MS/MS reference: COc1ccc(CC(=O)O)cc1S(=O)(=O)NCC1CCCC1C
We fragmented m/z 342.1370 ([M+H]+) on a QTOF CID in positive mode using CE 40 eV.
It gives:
ABUNDANT (above 30% of base peak) | 79.054 [C6H7+] 89.039 [C7H5+] 91.054 [C7H7+] 107.050 [C7H7O+] 109.065 [C7H9O+] 119.049 [C8H7O+] 135.044 [C8H7O2+] 181.050
Ion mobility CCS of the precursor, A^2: 180.1
